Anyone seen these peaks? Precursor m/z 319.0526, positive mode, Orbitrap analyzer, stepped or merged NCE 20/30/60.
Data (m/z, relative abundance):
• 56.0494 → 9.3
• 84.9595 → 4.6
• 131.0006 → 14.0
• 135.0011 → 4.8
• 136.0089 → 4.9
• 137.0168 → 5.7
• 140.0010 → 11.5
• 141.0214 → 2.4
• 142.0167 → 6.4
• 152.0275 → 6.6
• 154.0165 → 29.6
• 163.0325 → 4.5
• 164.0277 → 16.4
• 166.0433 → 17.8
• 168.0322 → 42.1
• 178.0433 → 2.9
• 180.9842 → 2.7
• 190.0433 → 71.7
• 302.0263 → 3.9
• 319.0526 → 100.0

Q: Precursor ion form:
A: [M+H]+
Q: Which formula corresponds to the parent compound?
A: C13H11ClN6S
Q: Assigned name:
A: 5-chloro-N-(1-{thieno[3,2-d]pyrimidin-4-yl}azetidin-3-yl)pyrimidin-2-amine
Q: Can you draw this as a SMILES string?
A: Clc1cnc(NC2CN(c3ncnc4ccsc34)C2)nc1
